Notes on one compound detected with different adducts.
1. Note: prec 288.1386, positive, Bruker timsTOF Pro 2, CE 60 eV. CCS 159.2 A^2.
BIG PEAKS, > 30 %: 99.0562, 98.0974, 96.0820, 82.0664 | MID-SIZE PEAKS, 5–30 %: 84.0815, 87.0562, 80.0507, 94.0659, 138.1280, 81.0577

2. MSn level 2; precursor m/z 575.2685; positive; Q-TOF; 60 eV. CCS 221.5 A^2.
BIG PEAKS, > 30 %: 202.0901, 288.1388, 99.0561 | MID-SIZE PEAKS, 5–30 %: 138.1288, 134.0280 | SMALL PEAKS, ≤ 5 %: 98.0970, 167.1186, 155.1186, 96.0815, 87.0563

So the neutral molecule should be 287.1313 from 288.1386 as [M+H]+; 287.1306 from 575.2685 as [2M+H]+.
Formula: C12H21N3O3S
Fragments: from the [M+H]+ precursor, 99.0562 C4H7N2O+, 98.0974 C6H12N+, 96.0820 C6H10N+, 84.0815 C5H10N+, 82.0664 C5H8N+
Smiles: O=C1NCCN1CC1CCN(S(=O)(=O)C2CC2)CC1
